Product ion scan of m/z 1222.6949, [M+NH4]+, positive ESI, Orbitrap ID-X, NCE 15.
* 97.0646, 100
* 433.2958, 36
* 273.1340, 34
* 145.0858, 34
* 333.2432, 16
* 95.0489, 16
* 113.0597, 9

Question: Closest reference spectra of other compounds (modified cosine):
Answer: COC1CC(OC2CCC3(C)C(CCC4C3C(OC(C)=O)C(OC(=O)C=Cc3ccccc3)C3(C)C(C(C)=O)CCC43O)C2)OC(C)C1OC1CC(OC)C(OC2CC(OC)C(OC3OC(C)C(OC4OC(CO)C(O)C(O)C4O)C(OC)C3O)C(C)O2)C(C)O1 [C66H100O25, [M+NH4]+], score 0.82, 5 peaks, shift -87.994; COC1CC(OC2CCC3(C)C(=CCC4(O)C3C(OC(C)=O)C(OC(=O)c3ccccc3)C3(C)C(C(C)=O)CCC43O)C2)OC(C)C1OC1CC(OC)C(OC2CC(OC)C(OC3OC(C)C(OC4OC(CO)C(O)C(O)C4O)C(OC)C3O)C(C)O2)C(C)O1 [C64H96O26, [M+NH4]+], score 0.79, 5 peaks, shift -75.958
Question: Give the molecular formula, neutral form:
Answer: C60H100O24
Question: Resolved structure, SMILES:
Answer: CC=C(C)C(=O)OC(C)C1CCC2(O)C3CCC4CC(OC5CC(OC)C(OC6CC(OC)C(OC7CC(OC)C(OC8OC(C)C(OC9OC(CO)C(O)C(O)C9O)C(OC)C8O)C(C)O7)C(C)O6)C(C)O5)CCC4(C)C3C(O)C(O)C12C
